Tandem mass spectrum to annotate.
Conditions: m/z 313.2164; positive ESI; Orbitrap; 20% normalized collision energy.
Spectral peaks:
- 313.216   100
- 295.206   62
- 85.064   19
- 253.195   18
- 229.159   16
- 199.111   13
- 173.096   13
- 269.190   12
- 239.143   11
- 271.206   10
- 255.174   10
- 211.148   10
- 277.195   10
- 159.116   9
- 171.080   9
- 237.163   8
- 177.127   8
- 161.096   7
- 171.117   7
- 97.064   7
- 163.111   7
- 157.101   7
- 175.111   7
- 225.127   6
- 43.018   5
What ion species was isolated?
[M+H]+
Computed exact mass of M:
312.2089
Formula, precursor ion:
C21H29O2+
Peak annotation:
295.206 C21H27O+; 253.195 C19H25+; 229.159 C16H21O+; 199.111 C14H15O+; 85.064 C5H9O+
What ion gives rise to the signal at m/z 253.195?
C19H25+
Losses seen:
H2O (water) to 295.206
Which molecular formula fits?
C21H28O2
How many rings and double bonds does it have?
8
Ontology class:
Steroids and steroid derivatives / Pregnane steroids
What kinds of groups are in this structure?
ketone, steroid-type tetracycle
Please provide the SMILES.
C1CC(=O)C=C2C=CC3C(CCC4(C)C(C(C)=O)CCC34)C12C
Identified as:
Pregna-4,6-diene-3,20-dione
